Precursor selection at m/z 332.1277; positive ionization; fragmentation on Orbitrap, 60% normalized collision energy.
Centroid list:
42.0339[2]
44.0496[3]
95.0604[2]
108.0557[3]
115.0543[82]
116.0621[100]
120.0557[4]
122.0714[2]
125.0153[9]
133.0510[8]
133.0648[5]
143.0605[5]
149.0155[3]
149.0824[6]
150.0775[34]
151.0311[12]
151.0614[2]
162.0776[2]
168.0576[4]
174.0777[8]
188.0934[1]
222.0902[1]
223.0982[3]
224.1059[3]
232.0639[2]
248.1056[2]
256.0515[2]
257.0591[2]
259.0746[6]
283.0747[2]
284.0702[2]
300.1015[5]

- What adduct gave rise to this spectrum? [M+H]+
- MolecularFormula: C16H18ClN5O
- What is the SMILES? COC(C)(CNc1ncnc2c1cnn2C)c1cccc(Cl)c1
